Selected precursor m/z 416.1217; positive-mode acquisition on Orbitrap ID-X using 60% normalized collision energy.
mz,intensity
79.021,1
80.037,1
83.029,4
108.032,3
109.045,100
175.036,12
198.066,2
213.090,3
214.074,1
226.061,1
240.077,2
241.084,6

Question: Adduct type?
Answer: [M+H]+
Question: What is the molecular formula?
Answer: C21H16F3N3O3
Question: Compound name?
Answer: 2-(3-methoxyphenyl)-5-{[2-(trifluoromethoxy)phenyl]methyl}-4H,5H-pyrazolo[1,5-a]pyrazin-4-one
Question: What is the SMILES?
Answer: COc1cccc(-c2cc3c(=O)n(Cc4ccccc4OC(F)(F)F)ccn3n2)c1
